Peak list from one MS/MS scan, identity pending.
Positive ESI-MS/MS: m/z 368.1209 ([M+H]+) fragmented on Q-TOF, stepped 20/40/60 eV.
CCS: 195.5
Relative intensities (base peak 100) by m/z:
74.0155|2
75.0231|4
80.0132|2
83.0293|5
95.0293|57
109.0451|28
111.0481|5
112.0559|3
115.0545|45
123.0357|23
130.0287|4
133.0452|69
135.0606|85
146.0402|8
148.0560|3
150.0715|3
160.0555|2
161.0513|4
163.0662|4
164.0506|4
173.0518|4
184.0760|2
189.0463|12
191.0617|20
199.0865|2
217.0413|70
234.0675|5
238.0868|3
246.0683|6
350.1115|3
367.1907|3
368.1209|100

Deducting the [M+H]+ adduct from the precursor gives 368.1209 - 1.0073 = 367.1136 Da.
The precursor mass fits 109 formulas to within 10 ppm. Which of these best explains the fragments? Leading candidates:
C13H15F2N9S -0.8 ppm, 99%
C20H15F2N3O2 +1.1 ppm, 99%
C17H16F3N3O3 -2.0 ppm, 99%
The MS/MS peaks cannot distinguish C20H15F2N3O2 from C13H15F2N9S. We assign C20H15F2N3O2 (+1.1 ppm error, RDBE 14).
So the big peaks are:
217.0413 C11H6FN2O2+, loss of C9H10FN
191.0617 C10H8FN2O+, loss of C10H8FNO
189.0463 C10H6FN2O+, loss of C10H10FNO
146.0402 C9H5FN+, loss of C11H11FN2O2
135.0606 C9H8F+, loss of C11H8FN3O2
133.0452 C9H6F+, loss of C11H10FN3O2
115.0545 C9H7+, loss of C11H9F2N3O2
109.0451 C7H6F+, loss of C13H10FN3O2; fluorobenzyl
95.0293 C6H4F+, loss of C14H12FN3O2
Top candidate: 1-(4-fluorophenyl)-N-[2-(3-fluorophenyl)cyclopropyl]-6-oxo-1,6-dihydropyridazine-3-carboxamide, C20H15F2N3O2, SMILES O=C(NC1CC1c1cccc(F)c1)c1ccc(=O)n(-c2ccc(F)cc2)n1
